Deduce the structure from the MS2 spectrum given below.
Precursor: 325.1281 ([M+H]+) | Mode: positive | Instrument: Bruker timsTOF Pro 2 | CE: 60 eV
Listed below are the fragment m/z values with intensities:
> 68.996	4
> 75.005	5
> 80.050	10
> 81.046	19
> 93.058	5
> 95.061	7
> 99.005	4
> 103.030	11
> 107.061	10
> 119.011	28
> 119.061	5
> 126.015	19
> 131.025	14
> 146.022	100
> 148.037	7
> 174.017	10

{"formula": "C15H15F3N4O", "smiles": "O=C(c1ccncc1C(F)(F)F)N1CCC(c2ccn[nH]2)CC1"}
